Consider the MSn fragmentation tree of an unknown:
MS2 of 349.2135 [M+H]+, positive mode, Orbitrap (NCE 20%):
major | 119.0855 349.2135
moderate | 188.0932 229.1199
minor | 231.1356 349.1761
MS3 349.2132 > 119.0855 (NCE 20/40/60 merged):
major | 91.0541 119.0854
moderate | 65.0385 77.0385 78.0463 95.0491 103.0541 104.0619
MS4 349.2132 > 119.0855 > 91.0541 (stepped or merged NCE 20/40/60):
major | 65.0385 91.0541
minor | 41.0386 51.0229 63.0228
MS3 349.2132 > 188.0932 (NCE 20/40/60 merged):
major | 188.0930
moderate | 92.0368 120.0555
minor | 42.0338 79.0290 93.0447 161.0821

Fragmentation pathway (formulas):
C20H25N6+ -(C11H14N6)-> C9H11+ -(C2H4)-> C7H7+
C20H25N6+ -(C11H15N)-> C9H10N5+
formula: C20H24N6
smiles: Cc1ccc(C)c(CN2CCN(c3ccc(-n4cccn4)nn3)CC2)c1
